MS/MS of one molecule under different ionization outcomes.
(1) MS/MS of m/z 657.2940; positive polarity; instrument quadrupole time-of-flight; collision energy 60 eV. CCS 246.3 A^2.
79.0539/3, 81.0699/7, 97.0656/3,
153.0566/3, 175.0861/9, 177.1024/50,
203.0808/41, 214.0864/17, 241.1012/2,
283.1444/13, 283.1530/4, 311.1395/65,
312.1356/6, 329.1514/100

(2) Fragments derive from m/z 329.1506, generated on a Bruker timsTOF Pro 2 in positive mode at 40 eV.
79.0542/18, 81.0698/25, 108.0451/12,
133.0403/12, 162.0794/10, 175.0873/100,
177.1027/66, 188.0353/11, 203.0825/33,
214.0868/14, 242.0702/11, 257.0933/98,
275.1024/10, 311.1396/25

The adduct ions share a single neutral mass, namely 328.1434 from 657.2940 as [2M+H]+; 328.1433 from 329.1506 as [M+H]+.
Q: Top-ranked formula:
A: C18H20N2O4
Q: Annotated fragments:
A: from the [2M+H]+ precursor, 329.1514 C18H21N2O4+, 311.1395 C18H19N2O3+, 214.0864 C13H12NO2+, 203.0808 C11H11N2O2+, 177.1024 C10H13N2O+
Q: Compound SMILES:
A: CC(C)c1nc2cc(NC(=O)C3CC=CCC3C(=O)O)ccc2o1
